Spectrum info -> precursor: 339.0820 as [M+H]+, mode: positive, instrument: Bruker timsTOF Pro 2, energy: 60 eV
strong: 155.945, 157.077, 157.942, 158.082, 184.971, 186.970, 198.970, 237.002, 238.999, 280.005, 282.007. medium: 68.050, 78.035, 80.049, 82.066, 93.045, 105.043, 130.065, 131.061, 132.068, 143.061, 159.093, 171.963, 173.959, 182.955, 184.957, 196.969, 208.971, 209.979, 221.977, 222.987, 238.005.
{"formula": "C14H19BrN4O", "smiles": "CC(C)N1C(=O)NC2CN(c3ncccc3Br)CCC21"}
